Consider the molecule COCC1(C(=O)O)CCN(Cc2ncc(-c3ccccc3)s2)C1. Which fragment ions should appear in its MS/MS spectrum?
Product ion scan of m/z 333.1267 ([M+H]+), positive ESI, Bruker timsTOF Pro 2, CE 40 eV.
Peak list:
96.081 : 5, 97.029 : 19, 103.055 : 5, 129.056 : 38, 130.064 : 7, 134.020 : 9, 140.050 : 2, 142.087 : 4, 147.027 : 26, 172.098 : 25, 174.038 : 100
